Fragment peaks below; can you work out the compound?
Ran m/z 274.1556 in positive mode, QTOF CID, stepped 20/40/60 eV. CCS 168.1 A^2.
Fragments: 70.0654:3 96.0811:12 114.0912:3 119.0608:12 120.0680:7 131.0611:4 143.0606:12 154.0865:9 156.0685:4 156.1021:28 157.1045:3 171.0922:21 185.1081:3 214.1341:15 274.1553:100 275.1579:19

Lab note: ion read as [M+H]+, so M = 274.1556 - 1.0073 = 273.1483 Da.
With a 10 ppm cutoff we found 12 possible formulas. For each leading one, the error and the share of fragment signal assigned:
C8H19N9S -0.3 ppm, 46%
C12H20FN3O3 -2.0 ppm, 50%
C15H19N3O2 +2.2 ppm, 86%
C8H16FN9O +7.8 ppm, 59%
C15H19N3O2 (+2.2 ppm, RDBE 8) gives the best fit to the product ions.
Peak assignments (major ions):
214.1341 C13H16N3+, loss of acetic acid (C2H4O2)
171.0922 C11H11N2+, loss of C4H9NO2
156.1021 C8H14NO2+, loss of C7H6N2
154.0865 C8H12NO2+, loss of C7H8N2
143.0606 C9H7N2+, loss of C6H13NO2
119.0608 C7H7N2+, loss of C8H13NO2
96.0811 C6H10N+, loss of C9H10N2O2
Structure: O=C(O)CCN1CCC(c2c[nH]c3ncccc23)CC1 (C15H19N3O2).
